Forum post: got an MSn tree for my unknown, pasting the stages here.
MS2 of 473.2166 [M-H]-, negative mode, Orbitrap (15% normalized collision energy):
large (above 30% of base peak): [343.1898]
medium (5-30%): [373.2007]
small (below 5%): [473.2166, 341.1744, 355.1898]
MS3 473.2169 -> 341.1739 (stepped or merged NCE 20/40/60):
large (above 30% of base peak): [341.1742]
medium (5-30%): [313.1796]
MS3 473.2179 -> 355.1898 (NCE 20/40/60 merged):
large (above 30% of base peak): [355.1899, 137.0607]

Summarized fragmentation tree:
C26H33O8- -(C5H8O4)-> C21H25O4-
C26H33O8- -(C4H6O4)-> C22H27O4-
1. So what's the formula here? C26H34O8
2. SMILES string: CC1CC2C(C(O)CC3(C)C2CCC3(O)C(=O)COC(=O)CCC(=O)O)C2(C)C=CC(=O)C=C12
3. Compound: Methylprednisolone hemisuccinate
